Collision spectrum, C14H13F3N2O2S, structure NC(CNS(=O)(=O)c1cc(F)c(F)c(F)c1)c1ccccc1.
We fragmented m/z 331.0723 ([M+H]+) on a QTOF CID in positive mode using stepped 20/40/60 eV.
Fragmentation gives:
Intense (> 30 %)	91.056	118.066	119.074	131.011 [C6H2F3+]	159.017	314.046 [C14H11F3NO2S+]
Moderate (5–30 %)	81.015	117.058	194.973 [C6H2F3O2S+]
Faint (≤ 5 %)	150.983 [C5H2F3S+]
